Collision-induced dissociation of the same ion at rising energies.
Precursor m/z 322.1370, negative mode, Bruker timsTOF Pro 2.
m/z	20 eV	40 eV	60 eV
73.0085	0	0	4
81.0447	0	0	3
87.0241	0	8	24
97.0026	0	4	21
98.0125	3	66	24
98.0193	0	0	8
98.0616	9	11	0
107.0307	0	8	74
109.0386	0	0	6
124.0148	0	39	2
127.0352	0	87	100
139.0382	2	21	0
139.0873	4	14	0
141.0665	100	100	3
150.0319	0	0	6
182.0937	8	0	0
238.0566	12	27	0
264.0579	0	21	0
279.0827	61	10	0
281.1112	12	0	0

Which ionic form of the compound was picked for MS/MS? [M-H]-. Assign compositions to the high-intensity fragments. 279.0827 C13H11F2N3O2-; 139.0873 C7H11N2O-; 139.0382 C8H5F2-; 127.0352 C7H5F2-; 107.0307 C7H4F-; 87.0241 C7H3-. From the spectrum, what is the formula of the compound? C16H19F2N3O2. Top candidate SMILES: Cc1noc(C(C)C)c1NC(=O)NCCc1cc(F)cc(F)c1. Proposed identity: 1-[2-(3,5-difluorophenyl)ethyl]-3-[3-methyl-5-(propan-2-yl)-1,2-oxazol-4-yl]urea.
